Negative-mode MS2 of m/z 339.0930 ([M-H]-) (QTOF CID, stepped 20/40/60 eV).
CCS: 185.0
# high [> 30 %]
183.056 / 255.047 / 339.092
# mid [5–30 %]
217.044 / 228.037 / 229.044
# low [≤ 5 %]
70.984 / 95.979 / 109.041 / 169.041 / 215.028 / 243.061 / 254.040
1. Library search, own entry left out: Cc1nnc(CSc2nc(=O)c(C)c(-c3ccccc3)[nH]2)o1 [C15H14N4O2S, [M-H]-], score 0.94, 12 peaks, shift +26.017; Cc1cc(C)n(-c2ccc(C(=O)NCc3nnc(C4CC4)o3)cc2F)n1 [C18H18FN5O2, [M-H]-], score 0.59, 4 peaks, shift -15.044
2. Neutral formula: C17H16N4O2S
3. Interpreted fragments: 229.044 C12H9N2OS-, 217.044 C11H9N2OS-, 183.056 C11H7N2O-, 169.041 C10H5N2O-, 109.041 C5H5N2O-
4. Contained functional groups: thioether, benzene ring, pyrimidine
5. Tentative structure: Cc1c(-c2ccccc2)[nH]c(SCc2nnc(C3CC3)o2)nc1=O
